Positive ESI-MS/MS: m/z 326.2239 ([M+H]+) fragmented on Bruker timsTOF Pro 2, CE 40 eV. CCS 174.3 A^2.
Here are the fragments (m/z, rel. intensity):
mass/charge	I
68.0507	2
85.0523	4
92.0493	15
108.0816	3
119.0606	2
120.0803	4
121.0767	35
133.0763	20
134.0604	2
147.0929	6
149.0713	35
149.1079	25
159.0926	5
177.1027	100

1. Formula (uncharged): C20H27N3O
2. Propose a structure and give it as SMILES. Cc1ccccc1CC(C)NCc1cccnc1N1CCOCC1
